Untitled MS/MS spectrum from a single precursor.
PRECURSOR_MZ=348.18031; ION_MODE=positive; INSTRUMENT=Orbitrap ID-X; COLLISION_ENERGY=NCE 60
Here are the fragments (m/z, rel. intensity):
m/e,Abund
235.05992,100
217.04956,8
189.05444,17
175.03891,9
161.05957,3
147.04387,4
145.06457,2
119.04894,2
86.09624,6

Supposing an [M+H]+ ion, M works out to 348.18031 - 1.0073 = 347.1730 Da.
Mass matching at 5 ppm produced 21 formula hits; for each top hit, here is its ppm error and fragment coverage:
C17H27F2NO2S -0.1 ppm, 94%
C9H23F2N7O5 +0.5 ppm, 84%
C19H25NO5 -0.7 ppm, 100%
C10H27FN5O5P -1.0 ppm, 93%
C11H27ClFN5O4 -1.5 ppm, 75%
Fragment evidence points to C19H25NO5; deviation -0.7 ppm, 8 rings plus double bonds.
Fragment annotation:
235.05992 C12H11O5+, loss of C7H15N
217.04956 C12H9O4+, loss of C7H17NO
189.05444 C11H9O3+, loss of C8H17NO2
175.03891 C10H7O3+, loss of C9H19NO2
147.04387 C9H7O2+, loss of C10H19NO3
86.09624 C5H12N+, loss of C14H14O5
Substructure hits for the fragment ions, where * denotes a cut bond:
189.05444 *Cc1cc(OC)c(O)c2c(*)c(C)oc12
175.03891 *c1cc(OC)c(O)c2c(*)c(C)oc12
86.09624 *N1CCCCC1
Compound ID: ethyl 4-hydroxy-5-methoxy-2-methyl-7-(1-piperidinylmethyl)-1-benzofuran-3-carboxylate; molecular formula C19H25NO5; SMILES C(C)OC(=O)c1c(C)oc2c(CN3CCCCC3)cc(OC)c(O)c12
